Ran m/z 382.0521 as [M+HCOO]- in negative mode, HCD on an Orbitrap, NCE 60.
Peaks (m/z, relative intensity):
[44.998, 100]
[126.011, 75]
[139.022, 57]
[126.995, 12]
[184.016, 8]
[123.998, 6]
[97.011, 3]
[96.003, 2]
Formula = C16H16ClNO3S
Rdbe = 9
Smiles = c1cc(Cl)ccc1OCC(=O)NCCc1ccc(C(C)=O)s1
